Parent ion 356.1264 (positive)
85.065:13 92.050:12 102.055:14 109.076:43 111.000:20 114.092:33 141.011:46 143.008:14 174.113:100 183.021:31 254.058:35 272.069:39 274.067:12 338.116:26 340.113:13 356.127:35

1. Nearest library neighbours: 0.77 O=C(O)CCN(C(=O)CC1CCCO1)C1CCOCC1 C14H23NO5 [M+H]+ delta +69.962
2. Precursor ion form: [M+H]+
3. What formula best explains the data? C17H22ClNO5
4. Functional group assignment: carboxylic acid, amide, benzene ring, aryl chloride
5. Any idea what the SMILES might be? O=C(O)CCN(C(=O)CCOc1ccc(Cl)cc1)C1CCOCC1
6. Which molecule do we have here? 3-[3-(4-chlorophenoxy)-N-(oxan-4-yl)propanamido]propanoic acid
7. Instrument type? Bruker timsTOF Pro 2
8. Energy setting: 20/40/60 eV combined
9. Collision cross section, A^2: 187.7
